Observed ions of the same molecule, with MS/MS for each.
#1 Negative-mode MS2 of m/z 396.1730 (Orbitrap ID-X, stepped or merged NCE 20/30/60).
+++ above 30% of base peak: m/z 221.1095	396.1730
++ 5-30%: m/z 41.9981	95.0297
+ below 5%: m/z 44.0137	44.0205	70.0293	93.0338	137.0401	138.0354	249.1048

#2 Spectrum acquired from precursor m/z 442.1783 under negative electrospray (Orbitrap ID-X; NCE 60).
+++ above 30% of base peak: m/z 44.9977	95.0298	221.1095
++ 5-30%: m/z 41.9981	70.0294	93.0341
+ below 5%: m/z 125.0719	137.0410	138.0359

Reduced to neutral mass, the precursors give 397.1803 from 396.1730 as [M-H]-; 397.1801 from 442.1783 as [M+HCOO]-.
formula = C22H24FN3O3
fragments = from the [M+HCOO]- precursor, 221.1095 C12H14FN2O-; 95.0298 C6H4F-; 93.0341 C6H5O-; 70.0294 C3H4NO-; 41.9981 CNO-
smiles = O=C(NC1CCN(C(=O)C2NCCOc3ccccc32)CC1)c1ccc(F)cc1
